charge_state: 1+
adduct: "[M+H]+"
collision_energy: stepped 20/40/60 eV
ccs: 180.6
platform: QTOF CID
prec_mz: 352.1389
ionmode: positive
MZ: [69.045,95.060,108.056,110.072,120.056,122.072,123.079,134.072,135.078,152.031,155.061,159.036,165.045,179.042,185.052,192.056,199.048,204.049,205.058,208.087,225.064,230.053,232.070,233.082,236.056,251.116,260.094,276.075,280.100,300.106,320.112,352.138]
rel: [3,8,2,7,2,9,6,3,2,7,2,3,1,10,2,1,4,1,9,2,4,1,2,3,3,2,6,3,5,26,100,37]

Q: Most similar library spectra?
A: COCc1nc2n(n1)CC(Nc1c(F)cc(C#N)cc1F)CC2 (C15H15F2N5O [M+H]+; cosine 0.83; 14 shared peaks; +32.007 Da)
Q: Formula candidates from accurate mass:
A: C15H21ClF3N3O (-2.6 ppm), C16H16F3N5O (+2.6 ppm), C15H27Cl2N3S (+3.8 ppm), C11H22F4N3O3P (-5.3 ppm), C15H18FN5O4 (-7.6 ppm); 64 CHNOPSFCl formulas within 10 ppm
Q: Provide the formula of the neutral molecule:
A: C16H16F3N5O
Q: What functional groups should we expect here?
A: methoxy; aniline nitrogen; nitrile; benzene ring; trifluoromethyl
Q: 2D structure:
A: COCc1nc2n(n1)CC(Nc1cc(C#N)ccc1C(F)(F)F)CC2
Q: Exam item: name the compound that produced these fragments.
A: 3-{[2-(methoxymethyl)-5H,6H,7H,8H-[1,2,4]triazolo[1,5-a]pyridin-6-yl]amino}-4-(trifluoromethyl)benzonitrile
